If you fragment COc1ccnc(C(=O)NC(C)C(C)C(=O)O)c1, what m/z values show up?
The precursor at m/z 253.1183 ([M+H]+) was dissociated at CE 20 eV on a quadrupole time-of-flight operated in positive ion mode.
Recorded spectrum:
strong (>30%): 83.0494 [C5H7O+] 179.0821 [C9H11N2O2+]
medium (5-30%): 108.0451 [C6H6NO+] 136.0403 [C7H6NO2+] 153.0667 [C7H9N2O2+] 235.1082 [C12H15N2O3+] 253.1183 [C12H17N2O4+]
weak (<5%): 135.0560 [C7H7N2O+]
CCS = 156.1
